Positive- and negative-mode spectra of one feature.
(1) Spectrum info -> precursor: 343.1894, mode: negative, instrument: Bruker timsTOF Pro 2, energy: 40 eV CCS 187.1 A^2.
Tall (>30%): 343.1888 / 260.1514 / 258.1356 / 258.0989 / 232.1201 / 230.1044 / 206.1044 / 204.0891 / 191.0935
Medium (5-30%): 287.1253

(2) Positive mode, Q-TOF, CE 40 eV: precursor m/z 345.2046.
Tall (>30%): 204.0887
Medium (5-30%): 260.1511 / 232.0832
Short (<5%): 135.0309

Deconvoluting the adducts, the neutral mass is 344.1967 from 343.1894 as [M-H]-, 344.1973 from 345.2046 as [M+H]+.
formula: C17H24N6O2
fragments: from the [M-H]- precursor, 260.1514 C13H18N5O-; 258.1356 C13H16N5O-; 258.0989 C12H12N5O2-; 230.1044 C11H12N5O-; 204.0891 C9H10N5O-
smiles: CC(C)(C)n1ncc2c(=O)[nH]c(N3CCCC3C(=O)NC3CC3)nc21
